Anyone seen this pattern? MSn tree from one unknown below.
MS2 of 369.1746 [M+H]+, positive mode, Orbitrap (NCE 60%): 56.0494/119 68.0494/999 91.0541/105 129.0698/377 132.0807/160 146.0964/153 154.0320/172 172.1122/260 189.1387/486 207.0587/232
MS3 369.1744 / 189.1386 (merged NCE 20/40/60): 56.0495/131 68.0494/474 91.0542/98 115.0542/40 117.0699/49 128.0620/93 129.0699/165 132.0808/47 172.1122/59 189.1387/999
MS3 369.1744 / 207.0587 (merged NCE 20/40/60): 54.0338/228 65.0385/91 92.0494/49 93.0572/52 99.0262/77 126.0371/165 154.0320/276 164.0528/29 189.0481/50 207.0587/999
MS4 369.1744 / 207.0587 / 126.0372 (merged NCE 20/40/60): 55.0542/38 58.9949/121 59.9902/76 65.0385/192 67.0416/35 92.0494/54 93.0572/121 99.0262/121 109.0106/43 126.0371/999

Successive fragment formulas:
C20H25N4OS+, minus C8H8N2OS gives C12H17N2+
C20H25N4OS+, minus C10H14N2 gives C10H11N2OS+
FORMULA	C20H24N4OS
SMILES	Cc1sc2nc(C(C)N3CC(N)C(c4ccccc4)C3)[nH]c(=O)c2c1C
